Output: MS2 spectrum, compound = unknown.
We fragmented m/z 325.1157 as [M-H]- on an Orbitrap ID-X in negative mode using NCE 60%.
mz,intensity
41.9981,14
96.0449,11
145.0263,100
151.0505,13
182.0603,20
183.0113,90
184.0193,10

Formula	C16H17F3N2O2
Smiles	c1ccc(C(=O)N2CCCC2C(=O)NC2CC2)cc1C(F)(F)F
